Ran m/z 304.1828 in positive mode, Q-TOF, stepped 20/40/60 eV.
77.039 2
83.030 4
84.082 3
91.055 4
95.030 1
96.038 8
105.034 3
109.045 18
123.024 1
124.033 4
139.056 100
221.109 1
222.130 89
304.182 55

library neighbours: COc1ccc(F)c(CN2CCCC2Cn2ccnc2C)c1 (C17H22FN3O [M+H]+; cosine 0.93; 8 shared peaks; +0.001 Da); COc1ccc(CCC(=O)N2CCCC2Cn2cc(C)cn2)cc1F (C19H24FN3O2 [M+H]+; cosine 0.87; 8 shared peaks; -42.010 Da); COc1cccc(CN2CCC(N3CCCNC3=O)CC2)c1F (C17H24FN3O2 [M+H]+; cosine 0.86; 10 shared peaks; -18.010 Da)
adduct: [M+H]+
formula: C17H22FN3O
fragments: 222.130 C13H17FNO+, 139.056 C8H8FO+, 109.045 C7H6F+
smiles: COc1cccc(CN2CCCC(n3cc(C)cn3)C2)c1F
name: 1-[(2-fluoro-3-methoxyphenyl)methyl]-3-(4-methyl-1H-pyrazol-1-yl)piperidine
